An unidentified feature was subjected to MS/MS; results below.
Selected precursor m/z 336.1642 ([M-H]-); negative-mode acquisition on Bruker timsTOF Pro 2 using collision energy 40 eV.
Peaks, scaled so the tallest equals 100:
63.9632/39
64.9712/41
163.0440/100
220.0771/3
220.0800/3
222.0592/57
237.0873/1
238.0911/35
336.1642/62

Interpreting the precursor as [M-H]- gives M = 336.1642 + 1.0073, i.e. 337.1715 Da.
30 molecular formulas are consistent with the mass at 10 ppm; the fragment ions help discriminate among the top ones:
C18H27NO3S +0.9 ppm, 98%
C10H23N7O6 +1.5 ppm, 70%
C19H20FN5 +3.6 ppm, 70%
C14H29ClN3O2P +8.6 ppm, 71%
The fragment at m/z 64.9712 argues against C14H29ClN3O2P, since only C18H27NO3S gives a fit, namely HO2S-.
Formula C18H27NO3S matches the most product ion signal (+0.9 ppm, 6 rings plus double bonds).
Working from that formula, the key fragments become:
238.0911 C12H16NO2S-, loss of C6H10O
222.0592 C11H12NO2S-, loss of C7H14O
163.0440 C6H11O3S-, loss of C12H15N
64.9712 HO2S-, loss of C18H25NO
63.9632 O2S-, loss of C18H26NO
Here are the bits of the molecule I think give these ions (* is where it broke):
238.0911 *S(=O)(=O)NC(C)c1ccc2c(c1)CCCC2
222.0592 *C(NS(*)(=O)=O)c1ccc2c(c1)CCCC2
163.0440 *S(=O)(=O)CC1CCOCC1
Verdict: CC(NS(=O)(=O)CC1CCOCC1)c1ccc2c(c1)CCCC2 (formula C18H27NO3S).
Spatial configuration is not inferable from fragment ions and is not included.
